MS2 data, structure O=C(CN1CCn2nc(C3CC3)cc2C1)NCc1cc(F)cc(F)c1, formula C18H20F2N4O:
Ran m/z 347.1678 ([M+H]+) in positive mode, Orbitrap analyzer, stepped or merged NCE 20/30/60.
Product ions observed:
> 30 % | 127.0353 [C7H5F2+],156.0619 [C8H8F2N+],176.1183 [C10H14N3+],239.0991 [C12H13F2N2O+],280.1258,347.1674 [C18H21F2N4O+]
5–30 % | 54.0338 [C3H4N+],56.0495 [C3H6N+],95.0491,95.0603 [C5H7N2+],121.0760 [C7H9N2+],123.0916 [C7H11N2+],135.0917 [C8H11N2+],164.1183 [C9H14N3+],198.0220,269.0956 [C15H12FN3O+]
